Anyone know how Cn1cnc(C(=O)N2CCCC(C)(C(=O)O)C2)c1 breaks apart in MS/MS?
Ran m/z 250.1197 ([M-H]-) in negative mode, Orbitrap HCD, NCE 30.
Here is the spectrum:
strong (>30%): 206.130 [C11H16N3O-] 124.052 [C5H6N3O-] 250.120 [C12H16N3O3-]
medium (5-30%): 41.998 [CNO-] 81.046 [C4H5N2-]
